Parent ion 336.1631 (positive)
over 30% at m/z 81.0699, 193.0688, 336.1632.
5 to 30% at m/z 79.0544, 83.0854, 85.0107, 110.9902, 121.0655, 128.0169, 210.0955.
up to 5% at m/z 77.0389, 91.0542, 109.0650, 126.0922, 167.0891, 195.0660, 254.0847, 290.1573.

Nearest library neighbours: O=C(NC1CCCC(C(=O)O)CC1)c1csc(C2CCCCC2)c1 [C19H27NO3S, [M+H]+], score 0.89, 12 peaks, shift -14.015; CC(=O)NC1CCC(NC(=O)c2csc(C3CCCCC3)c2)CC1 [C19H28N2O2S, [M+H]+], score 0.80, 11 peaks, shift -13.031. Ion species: [M+H]+. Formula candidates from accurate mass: C18H25NO3S (+0.9 ppm), C16H27F2NS2 (+1.6 ppm), C10H24ClF2N5O3 (+6.7 ppm), C12H25ClF3N3O2 (-8.7 ppm); 37 CHNOPSFCl formulas within 10 ppm. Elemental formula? C18H25NO3S. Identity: 4-(5-cyclohexylthiophene-3-amido)cyclohexane-1-carboxylic acid. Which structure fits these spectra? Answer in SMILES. O=C(NC1CCC(C(=O)O)CC1)c1csc(C2CCCCC2)c1. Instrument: Bruker timsTOF Pro 2. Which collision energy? 20/40/60 eV combined. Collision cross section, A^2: 193.0.
